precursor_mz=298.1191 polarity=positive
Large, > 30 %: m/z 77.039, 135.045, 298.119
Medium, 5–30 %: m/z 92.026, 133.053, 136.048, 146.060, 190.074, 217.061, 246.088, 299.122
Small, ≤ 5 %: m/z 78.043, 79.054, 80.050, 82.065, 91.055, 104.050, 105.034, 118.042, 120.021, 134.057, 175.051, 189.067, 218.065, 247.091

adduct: [M+H]+
candidate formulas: C9H15N9OS (-0.7 ppm), C16H15N3O3 (+1.6 ppm), C9H12FN9O2 (+6.8 ppm), C13H19N3O3S (-9.7 ppm); 33 CHNOPSFCl formulas within 10 ppm
formula: C16H15N3O3
precursor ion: C16H16N3O3+
fragments: 246.088 C12H12N3O3+, 217.061 C11H9N2O3+, 190.074 C10H10N2O2+, 105.034 C7H5O+, 104.050 C7H6N+, 92.026 C4H2N3+, 79.054 C6H7+, 77.039 C6H5+
smiles: C#CC1CN(C(=O)Cc2nnc(-c3ccccc3OC)o2)C1
name: 1-(3-ethynylazetidin-1-yl)-2-[5-(2-methoxyphenyl)-1,3,4-oxadiazol-2-yl]ethan-1-one
instrument: Bruker timsTOF Pro 2
collision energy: 20/40/60 eV combined
ccs: 173.8
